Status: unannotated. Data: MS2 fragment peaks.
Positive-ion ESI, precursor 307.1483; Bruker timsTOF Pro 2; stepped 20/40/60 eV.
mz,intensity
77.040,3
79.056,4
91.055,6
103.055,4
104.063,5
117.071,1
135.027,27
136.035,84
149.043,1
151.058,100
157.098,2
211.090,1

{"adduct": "[M+H]+", "neutral_mass": "306.1402", "formula": "C16H22N2O2S", "rdbe": "7", "smiles": "CSc1ccccc1C(C)NC(=O)NC1C=CC(CO)C1"}
